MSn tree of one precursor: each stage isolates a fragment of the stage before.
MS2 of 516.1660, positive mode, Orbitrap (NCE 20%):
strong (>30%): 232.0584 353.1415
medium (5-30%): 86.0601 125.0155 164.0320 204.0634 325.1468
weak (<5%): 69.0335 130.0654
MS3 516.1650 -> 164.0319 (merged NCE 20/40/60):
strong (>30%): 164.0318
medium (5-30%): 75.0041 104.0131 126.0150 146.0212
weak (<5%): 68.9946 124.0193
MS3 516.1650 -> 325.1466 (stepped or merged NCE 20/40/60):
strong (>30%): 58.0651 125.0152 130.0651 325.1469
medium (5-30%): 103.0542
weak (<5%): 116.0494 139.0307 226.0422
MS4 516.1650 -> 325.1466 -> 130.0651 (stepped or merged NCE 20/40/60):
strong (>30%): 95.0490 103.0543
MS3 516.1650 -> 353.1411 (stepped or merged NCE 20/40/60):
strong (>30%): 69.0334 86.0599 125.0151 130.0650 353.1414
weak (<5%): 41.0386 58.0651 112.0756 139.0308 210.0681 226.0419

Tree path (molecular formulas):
C27H26ClF3N3O2+ -(C21H21ClN2O)-> C6H5F3NO+
C27H26ClF3N3O2+ -(C7H4F3NO2)-> C20H22ClN2+ -(C11H14ClN)-> C9H8N+
C27H26ClF3N3O2+ -(C6H4F3NO)-> C21H22ClN2O+
Q: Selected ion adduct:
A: [M+H]+
Q: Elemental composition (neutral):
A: C27H25ClF3N3O2
Q: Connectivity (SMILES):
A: CC(NC(=O)C(C)(C)Oc1ccc(C(F)(F)F)cn1)C(Cc1ccc(Cl)cc1)c1cccc(C#N)c1
